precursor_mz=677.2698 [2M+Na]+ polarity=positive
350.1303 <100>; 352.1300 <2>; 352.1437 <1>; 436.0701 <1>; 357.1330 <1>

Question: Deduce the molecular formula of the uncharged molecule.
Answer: C18H21N3OS
Question: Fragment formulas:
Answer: 350.1303 C18H21N3NaOS+
Question: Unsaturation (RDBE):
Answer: 10
Question: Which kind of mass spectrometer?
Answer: Bruker timsTOF Pro 2
Question: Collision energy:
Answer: 40 eV
Question: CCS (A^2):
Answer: 244.7
